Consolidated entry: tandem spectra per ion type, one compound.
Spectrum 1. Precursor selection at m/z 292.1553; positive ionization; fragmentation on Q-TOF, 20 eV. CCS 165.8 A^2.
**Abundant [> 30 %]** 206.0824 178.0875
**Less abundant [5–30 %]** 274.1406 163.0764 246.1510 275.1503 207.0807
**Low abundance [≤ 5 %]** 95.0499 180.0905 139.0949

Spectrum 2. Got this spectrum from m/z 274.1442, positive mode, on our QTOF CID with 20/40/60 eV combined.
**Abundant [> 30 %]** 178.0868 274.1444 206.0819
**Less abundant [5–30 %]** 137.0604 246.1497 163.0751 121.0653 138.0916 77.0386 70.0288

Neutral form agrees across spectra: 291.1480 from 292.1553 as [M+H]+, 291.1475 from 274.1442 as [M+H-H2O]+.
Q: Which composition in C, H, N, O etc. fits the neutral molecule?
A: C16H21NO4
Q: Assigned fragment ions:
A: from the [M+H-H2O]+ precursor, 246.1497 C15H20NO2+; 206.0819 C11H12NO3+; 178.0868 C10H12NO2+; 163.0751 C10H11O2+; 137.0604 C8H9O2+
Q: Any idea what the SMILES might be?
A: COc1ccc2c(c1)OCCN(C(=O)C(C)(O)C1CC1)C2
Q: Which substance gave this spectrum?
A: 2-cyclopropyl-2-hydroxy-1-(8-methoxy-2,3,4,5-tetrahydro-1,4-benzoxazepin-4-yl)propan-1-one
